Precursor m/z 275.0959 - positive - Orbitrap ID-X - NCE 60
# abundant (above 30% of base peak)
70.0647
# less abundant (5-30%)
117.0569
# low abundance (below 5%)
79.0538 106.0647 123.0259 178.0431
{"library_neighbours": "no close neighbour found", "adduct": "[M+H]+", "candidate_formulas": "C9H19FO6S (-0.1 ppm), C12H16ClFN2O2 (+0.7 ppm), C13H14N4OS (-0.8 ppm), C7H13F3N4O4 (-1.0 ppm), C8H14F4N4S (+4.0 ppm); 16 CHNOPSFCl formulas within 5 ppm", "formula": "C13H14N4OS", "precursor_ion": "C13H15N4OS+", "fragments": "70.0647 C4H8N+", "groups": "amide, secondary amine, benzene ring, pyrrolidine", "smiles": "c1ccc(-c2nnsc2NC(=O)C2CCCN2)cc1"}
